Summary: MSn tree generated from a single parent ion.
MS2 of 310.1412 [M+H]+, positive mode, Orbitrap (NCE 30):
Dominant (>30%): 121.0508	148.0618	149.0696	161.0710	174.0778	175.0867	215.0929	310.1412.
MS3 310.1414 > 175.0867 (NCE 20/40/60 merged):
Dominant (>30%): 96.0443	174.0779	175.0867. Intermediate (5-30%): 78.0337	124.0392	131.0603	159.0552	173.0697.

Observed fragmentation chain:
C15H16N7O+ -(C5H5N5)-> C10H11N2O+
FORMULA	C15H15N7O
SMILES	CN(C(=O)c1ccccn1)C1CN(c2ccc3nncn3n2)C1
